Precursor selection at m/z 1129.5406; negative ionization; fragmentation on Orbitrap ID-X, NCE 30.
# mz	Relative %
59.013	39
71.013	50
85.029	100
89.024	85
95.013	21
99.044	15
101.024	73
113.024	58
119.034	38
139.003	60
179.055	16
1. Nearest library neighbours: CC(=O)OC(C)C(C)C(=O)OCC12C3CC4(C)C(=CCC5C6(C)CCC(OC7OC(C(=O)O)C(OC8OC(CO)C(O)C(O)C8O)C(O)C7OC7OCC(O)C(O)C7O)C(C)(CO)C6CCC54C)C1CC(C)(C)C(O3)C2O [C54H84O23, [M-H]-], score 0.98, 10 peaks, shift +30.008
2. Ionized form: [M-H]-
3. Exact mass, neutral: 1130.5509
4. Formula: C55H86O24
5. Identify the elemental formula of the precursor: C55H85O24-
6. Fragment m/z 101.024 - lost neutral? C51H80O21
7. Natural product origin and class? Terpenoids; Triterpenoids
8. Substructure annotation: carboxylic acid, ester, alcohol, glycoside
9. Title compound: beta-Escin
10. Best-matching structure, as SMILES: CC=C(C)C(=O)OC1C(OC(C)=O)C2(CO)C(O)CC3(C)C(=CCC4C5(C)CCC(OC6OC(C(=O)O)C(OC7OC(CO)C(O)C(O)C7O)C(O)C6OC6OC(CO)C(O)C(O)C6O)C(C)(CO)C5CCC43C)C2CC1(C)C
11. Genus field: Aesculus
